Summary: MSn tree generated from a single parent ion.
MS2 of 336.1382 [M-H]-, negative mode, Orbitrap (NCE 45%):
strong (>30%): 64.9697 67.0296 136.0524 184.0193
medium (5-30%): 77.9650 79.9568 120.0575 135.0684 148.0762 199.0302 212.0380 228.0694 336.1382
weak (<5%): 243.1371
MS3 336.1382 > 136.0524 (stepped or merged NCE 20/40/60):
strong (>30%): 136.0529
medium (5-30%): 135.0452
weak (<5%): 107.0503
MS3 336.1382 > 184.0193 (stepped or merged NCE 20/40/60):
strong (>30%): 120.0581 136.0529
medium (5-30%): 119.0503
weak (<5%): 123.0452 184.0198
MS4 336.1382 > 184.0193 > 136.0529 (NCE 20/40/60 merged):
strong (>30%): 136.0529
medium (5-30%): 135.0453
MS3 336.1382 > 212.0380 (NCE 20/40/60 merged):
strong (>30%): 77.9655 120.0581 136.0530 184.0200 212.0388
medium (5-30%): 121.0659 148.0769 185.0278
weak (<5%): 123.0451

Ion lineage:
C16H22N3O3S- -(C7H12N2)-> C9H10NO3S-
Question: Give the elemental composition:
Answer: C16H23N3O3S
Question: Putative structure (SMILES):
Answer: CCOc1ccc(S(=O)(=O)NCCCn2ccnc2)c(C)c1C
Question: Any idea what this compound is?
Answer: 4-ethoxy-N-[3-(1H-imidazol-1-yl)propyl]-2,3-dimethylbenzene-1-sulfonamide
